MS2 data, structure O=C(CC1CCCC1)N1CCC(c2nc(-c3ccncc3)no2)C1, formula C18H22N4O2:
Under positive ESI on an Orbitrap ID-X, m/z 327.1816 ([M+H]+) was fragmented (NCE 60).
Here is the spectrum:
#mass,rel. int.,label
327.1814,106,C18H23N4O2+
217.1083,33,C11H13N4O+
207.1489,26,
174.0659,47,C9H8N3O+
121.0392,1000,C6H5N2O+
120.0551,45,C6H6N3+
105.0442,107,C6H5N2+
83.0851,52,C6H11+
70.0647,21,C4H8N+
55.0539,51,C4H7+
